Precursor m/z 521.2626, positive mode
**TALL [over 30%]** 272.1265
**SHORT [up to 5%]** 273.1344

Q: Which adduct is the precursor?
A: [2M+Na]+
Q: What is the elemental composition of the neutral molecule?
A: C14H19NO3
Q: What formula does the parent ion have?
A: C28H38N2NaO6+
Q: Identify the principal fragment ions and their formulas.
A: 272.1265 C14H19NNaO3+
Q: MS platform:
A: Bruker timsTOF Pro 2
Q: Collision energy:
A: 20 eV
Q: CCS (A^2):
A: 224.6
